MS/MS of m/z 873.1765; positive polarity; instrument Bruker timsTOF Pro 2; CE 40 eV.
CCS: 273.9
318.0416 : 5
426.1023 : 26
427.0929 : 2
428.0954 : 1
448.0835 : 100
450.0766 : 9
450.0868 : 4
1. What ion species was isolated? [2M+Na]+
2. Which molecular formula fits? C22H19NO6S
3. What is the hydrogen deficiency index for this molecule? 14
4. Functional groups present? lactam, sulfone, methoxy, benzene ring
5. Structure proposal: COc1ccc(C2c3c(oc4ccccc4c3=O)C(=O)N2C2CCS(=O)(=O)C2)cc1
